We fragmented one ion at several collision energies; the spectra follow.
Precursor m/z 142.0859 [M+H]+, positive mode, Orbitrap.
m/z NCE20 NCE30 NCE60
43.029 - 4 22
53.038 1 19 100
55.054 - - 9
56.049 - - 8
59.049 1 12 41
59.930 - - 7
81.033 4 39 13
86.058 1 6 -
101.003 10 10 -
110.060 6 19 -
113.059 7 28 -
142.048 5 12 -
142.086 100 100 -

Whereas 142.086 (C7H12NO2+) is the most intense fragment under gentle conditions, 53.038 (C4H5+) prevails under harsh ones.
Fragment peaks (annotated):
113.059 C6H9O2+, 110.060 C6H8NO+, 81.033 C5H5O+, 59.049 C3H7O+, 53.038 C4H5+
Formula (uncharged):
C7H11NO2
What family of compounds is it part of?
Alkaloids and derivatives
Structure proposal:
O(C)C(=O)C1=CCCNC1
Can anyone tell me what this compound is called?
Guvacoline
